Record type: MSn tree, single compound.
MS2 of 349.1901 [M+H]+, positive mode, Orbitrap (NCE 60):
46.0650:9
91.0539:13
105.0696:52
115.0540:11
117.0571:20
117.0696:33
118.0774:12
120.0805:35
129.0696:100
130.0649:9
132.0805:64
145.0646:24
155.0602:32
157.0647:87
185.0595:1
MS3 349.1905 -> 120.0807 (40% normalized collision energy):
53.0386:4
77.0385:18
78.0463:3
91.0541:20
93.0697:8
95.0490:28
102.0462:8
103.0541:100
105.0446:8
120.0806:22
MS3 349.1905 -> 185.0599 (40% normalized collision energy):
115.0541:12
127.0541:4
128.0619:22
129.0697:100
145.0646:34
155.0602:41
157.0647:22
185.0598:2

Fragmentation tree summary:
C22H25N2O2+ -(C14H15NO2)-> C8H10N+
C22H25N2O2+ -(C10H16N2)-> C12H9O2+
Molecular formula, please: C22H24N2O2
Any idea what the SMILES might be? CN(C)C(CNC(=O)COc1ccc2ccccc2c1)c1ccccc1
